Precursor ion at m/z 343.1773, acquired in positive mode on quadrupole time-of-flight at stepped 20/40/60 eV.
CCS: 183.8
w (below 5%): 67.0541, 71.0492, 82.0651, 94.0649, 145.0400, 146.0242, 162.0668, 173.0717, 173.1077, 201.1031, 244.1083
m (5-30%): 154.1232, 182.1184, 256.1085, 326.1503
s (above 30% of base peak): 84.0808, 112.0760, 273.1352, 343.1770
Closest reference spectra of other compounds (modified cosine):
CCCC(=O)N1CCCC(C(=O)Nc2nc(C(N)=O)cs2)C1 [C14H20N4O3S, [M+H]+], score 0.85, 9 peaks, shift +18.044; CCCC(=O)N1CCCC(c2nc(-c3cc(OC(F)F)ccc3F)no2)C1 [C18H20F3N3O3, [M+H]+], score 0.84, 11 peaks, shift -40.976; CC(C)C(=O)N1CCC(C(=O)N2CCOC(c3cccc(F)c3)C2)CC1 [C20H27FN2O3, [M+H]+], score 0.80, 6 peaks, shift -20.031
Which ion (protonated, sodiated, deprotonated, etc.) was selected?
[M+H]+
Formulas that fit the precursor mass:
C13H25F3N4OS (-0.3 ppm), C12H28Cl2N6O (-0.4 ppm), C18H22N4O3 (+2.4 ppm), C14H27FO8 (+3.0 ppm), C11H27FN6OS2 (+8.3 ppm); 46 CHNOPSFCl formulas within 10 ppm
Identify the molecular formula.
C18H22N4O3
Formula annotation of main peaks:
326.1503 C18H20N3O3+, 273.1352 C14H17N4O2+, 256.1085 C14H14N3O2+, 201.1031 C12H13N2O+, 162.0668 C8H8N3O+, 154.1232 C9H16NO+, 112.0760 C6H10NO+, 84.0808 C5H10N+
Which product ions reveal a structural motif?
84.0808 = tetrahydropyridinium (piperidine type)
Functional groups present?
amide; benzene ring; piperidine
Best-matching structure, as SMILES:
C1(c2nc(-c3ccc(C(N)=O)cc3)no2)CCCN(C(=O)CCC)C1
